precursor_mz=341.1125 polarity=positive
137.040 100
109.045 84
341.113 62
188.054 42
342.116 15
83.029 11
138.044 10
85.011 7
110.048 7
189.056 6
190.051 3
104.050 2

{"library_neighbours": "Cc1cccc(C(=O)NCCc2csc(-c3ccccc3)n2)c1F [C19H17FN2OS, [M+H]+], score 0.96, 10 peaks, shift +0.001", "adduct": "[M+H]+", "formula": "C19H17FN2OS", "smiles": "N(CCc1csc(-c2ccccc2)n1)C(=O)c1cccc(F)c1C", "instrument": "Bruker timsTOF Pro 2", "collision_energy": "stepped 20/40/60 eV", "ccs": "178.8"}
